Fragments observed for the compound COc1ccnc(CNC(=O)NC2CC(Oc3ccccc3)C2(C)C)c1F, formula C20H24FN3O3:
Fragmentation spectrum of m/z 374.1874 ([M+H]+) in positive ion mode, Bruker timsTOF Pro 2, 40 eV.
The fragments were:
mz_values = { 183.0575, 158.0675, 157.0780, 140.0514, 128.0516 };
intensity_values = { 0.32, 0.08, 0.47, 1.00, 0.05 };
assignment = ["C8H8FN2O2+", "", "C7H10FN2O+", "C7H7FNO+", "C6H7FNO+"]
Ion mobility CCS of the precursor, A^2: 197.7
